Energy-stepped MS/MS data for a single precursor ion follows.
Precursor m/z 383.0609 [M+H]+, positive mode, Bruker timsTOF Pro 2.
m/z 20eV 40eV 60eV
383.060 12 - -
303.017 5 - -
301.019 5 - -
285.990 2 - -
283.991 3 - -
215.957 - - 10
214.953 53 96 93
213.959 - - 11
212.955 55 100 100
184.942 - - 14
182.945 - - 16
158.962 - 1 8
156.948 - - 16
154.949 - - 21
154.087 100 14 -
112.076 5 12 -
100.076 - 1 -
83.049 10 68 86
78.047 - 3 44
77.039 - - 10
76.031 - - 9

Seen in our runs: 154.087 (C8H12NO2+) tops the low-energy scan, 212.955 (C8H6BrO2+) tops the high-energy scan.
fragments	212.955 C8H6BrO2+, 182.945 C7H4BrO+, 154.949 C6H4Br+, 154.087 C8H12NO2+, 112.076 C6H10NO+, 83.049 C5H7O+, 78.047 C6H6+
formula	C16H19BrN2O4
smiles	c1(CNC(=O)CCNC(=O)C2CC2C)cc(Br)c2c(c1)OCO2
